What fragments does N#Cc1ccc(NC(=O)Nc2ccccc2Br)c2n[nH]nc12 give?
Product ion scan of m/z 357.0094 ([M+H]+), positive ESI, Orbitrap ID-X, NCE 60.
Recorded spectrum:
Dominant, > 30 %: 92.0493; 93.0571; 171.9758
Intermediate, 5–30 %: 65.0384; 103.0289; 130.0399; 186.0414
Minor, ≤ 5 %: 103.0415; 105.0446
